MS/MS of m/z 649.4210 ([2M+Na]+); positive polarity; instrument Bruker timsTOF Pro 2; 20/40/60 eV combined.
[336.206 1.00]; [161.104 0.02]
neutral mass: 313.2154
formula: C19H27N3O
fragments: 336.206 C19H27N3NaO+
groups: urea; benzene ring
smiles: C(C)n1ccc(CN(C)C(=O)NC(CC)Cc2ccccc2)c1
